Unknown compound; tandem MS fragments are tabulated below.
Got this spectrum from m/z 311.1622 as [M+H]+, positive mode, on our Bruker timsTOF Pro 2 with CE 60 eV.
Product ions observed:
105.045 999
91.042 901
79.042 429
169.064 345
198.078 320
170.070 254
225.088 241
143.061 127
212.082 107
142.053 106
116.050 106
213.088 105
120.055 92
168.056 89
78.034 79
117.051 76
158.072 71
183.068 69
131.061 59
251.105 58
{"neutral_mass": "310.1542", "fragments": "251.105 C13H11N6+, 225.088 C11H9N6+, 213.088 C10H9N6+, 198.078 C10H8N5+, 183.068 C10H7N4+, 79.042 C5H5N+, 78.034 C5H4N+", "formula": "C16H18N6O", "rdbe": "11", "smiles": "CC1COC(CNc2ccc3nnc(-c4ccncc4)n3n2)C1"}
